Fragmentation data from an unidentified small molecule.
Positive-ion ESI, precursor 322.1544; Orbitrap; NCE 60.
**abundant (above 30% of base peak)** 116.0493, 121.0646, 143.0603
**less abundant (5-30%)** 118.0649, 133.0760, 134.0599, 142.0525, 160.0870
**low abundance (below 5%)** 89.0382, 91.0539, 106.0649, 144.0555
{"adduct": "[M+H]+", "formula": "C19H19N3O2", "smiles": "O(C)c1ccc(CCC(=O)NN=Cc2c[nH]c3ccccc23)cc1"}
